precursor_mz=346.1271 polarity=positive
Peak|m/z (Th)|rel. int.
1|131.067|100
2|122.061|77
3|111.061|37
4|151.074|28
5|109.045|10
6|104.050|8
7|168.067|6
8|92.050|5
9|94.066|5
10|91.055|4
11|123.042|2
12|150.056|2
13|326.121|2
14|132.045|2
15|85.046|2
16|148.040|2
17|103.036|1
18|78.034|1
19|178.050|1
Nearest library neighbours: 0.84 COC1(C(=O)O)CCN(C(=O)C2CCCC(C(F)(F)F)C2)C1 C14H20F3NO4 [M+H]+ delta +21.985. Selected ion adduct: [M+H]+. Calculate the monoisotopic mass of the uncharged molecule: 345.1188. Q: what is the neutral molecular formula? C16H18F3NO4. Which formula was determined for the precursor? C16H19F3NO4+. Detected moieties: carboxylic acid; amide; benzene ring; trifluoromethyl. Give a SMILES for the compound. O=C(O)COc1cccc(NC(=O)C2CCCCC2C(F)(F)F)c1. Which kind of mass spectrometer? Bruker timsTOF Pro 2. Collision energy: 40 eV. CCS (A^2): 173.6.
